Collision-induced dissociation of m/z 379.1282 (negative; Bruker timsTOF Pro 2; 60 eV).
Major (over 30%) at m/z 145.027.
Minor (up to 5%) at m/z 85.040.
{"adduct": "[M-H]-", "formula": "C19H19F3N2O3", "name": "2-(4-methoxyphenyl)-N-(2-{[4-(trifluoromethyl)phenyl]formamido}ethyl)acetamide", "smiles": "COc1ccc(CC(=O)NCCNC(=O)c2ccc(C(F)(F)F)cc2)cc1"}
